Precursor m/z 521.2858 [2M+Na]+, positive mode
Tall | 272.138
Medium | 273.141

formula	C13H19N3O2
fragments	272.138 C13H19N3NaO2+
instrument	Bruker timsTOF Pro 2
collision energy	60 eV
ccs	231.0
